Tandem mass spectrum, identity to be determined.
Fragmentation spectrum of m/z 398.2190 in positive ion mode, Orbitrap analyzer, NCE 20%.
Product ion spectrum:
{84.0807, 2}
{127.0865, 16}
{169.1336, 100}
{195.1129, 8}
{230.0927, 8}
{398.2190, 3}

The [M+H]+ assignment implies a neutral mass of 398.2190 - 1.0073 = 397.2117 Da.
5 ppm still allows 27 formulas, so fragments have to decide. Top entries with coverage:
C21H27N5O3 +0.8 ppm, 100%
C15H33Cl2N7O -1.6 ppm, 100%
C16H28ClN9O +3.0 ppm, 100%
Tie-break: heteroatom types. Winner C21H27N5O3 (+0.8 ppm, RDBE 11); runner-up C15H33Cl2N7O needs more element kinds.
Main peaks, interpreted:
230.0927 C12H12N3O2+, loss of C9H16N2O
195.1129 C10H15N2O2+, loss of C11H13N3O
169.1336 C9H17N2O+, loss of C12H11N3O2
127.0865 C6H11N2O+, loss of C15H17N3O2
The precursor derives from 4-cyclopropaneamido-N-[2-(3-phenyl-1,2,4-oxadiazol-5-yl)propyl]piperidine-1-carboxamide (C21H27N5O3), SMILES CC(CNC(=O)N1CCC(NC(=O)C2CC2)CC1)c1nc(-c2ccccc2)no1.
